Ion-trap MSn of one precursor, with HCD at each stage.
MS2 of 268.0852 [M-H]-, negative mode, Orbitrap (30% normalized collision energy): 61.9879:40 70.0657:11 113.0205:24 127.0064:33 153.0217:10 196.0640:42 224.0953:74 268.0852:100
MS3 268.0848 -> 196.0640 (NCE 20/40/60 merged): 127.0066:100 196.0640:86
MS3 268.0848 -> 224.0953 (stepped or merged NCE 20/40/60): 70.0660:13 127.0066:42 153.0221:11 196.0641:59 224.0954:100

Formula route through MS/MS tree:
C12H15ClN3O2- -(C3H4O2)-> C9H11ClN3-
C12H15ClN3O2- -(CO2)-> C11H15ClN3-
{"formula": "C12H16ClN3O2", "smiles": "CC(C(=O)O)N1CCN(c2ccc(Cl)cn2)CC1"}
